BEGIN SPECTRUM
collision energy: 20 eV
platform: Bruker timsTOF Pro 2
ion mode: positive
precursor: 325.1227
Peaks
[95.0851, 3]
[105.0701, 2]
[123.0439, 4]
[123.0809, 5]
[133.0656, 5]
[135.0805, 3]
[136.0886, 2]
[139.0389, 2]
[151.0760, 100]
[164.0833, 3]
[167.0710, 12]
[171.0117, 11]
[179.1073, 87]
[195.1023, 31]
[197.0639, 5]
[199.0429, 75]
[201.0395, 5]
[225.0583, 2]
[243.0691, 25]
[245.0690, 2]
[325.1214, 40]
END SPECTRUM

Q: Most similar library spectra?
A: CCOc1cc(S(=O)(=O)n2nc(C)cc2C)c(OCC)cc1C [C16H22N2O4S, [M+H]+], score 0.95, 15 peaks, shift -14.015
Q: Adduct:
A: [M+H]+
Q: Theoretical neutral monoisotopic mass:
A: 324.1144
Q: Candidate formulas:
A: C15H20N2O4S (+3.2 ppm), C17H18F2O4 (-5.8 ppm), C10H18F2N6O2S (-8.0 ppm), C8H12F4N10 (-8.7 ppm); 61 CHNOPSFCl formulas within 10 ppm
Q: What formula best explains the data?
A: C15H20N2O4S
Q: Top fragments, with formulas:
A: 199.0429 C9H11O3S+, 179.1073 C11H15O2+, 151.0760 C9H11O2+
Q: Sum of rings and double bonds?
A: 7
Q: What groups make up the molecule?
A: benzene ring, imidazole
Q: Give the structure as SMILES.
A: CCOc1cc(S(=O)(=O)n2ccnc2C)c(OCC)cc1C
